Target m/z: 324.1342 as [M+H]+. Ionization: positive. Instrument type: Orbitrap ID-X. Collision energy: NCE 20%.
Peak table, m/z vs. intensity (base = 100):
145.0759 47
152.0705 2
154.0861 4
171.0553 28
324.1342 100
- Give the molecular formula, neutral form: C18H17N3O3
- Substructure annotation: amide, methoxy, benzene ring, pyridine
- Compound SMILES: COc1ccc(NC(=O)c2cccn2-c2cccnc2)cc1OC
- Assigned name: N-(3,4-DIMETHOXYPHENYL)-1-(PYRIDIN-3-YL)-1H-PYRROLE-2-CARBOXAMIDE
